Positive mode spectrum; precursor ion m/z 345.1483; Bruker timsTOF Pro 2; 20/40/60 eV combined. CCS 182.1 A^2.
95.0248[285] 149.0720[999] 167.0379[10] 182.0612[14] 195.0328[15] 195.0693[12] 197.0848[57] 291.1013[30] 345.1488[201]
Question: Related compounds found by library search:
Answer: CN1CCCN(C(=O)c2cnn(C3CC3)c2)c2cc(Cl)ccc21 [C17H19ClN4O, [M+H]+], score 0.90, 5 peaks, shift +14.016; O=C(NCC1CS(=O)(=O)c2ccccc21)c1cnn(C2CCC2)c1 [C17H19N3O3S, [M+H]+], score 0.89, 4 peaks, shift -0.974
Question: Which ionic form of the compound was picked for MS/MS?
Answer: [M+H]+
Question: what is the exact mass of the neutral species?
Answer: 344.1404
Question: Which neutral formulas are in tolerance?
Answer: C15H21F5O3 (-0.2 ppm), C10H23Cl2FN8 (+1.0 ppm), C18H21ClN4O (+1.8 ppm), C17H25ClO5 (+5.7 ppm), C17H22F2O5 (-7.3 ppm); 70 CHNOPSFCl formulas within 10 ppm
Question: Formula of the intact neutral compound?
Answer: C18H21ClN4O
Question: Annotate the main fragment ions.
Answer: 197.0848 C10H14ClN2+, 95.0248 C4H3N2O+
Question: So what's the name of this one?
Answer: 7-chloro-5-(1-cyclobutyl-1H-pyrazole-4-carbonyl)-1-methyl-2,3,4,5-tetrahydro-1H-1,5-benzodiazepine
Question: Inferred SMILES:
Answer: CN1CCCN(C(=O)c2cnn(C3CCC3)c2)c2cc(Cl)ccc21
